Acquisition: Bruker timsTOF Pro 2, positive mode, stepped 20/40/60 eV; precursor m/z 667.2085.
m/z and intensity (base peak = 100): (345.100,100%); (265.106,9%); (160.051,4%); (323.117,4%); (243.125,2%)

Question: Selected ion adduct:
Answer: [2M+Na]+
Question: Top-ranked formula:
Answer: C14H18N4O3S
Question: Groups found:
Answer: amide, sulfone, pyrazole, pyrimidine
Question: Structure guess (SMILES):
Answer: Cc1nn2cccnc2c1C(=O)NCC1(S(C)(=O)=O)CCC1
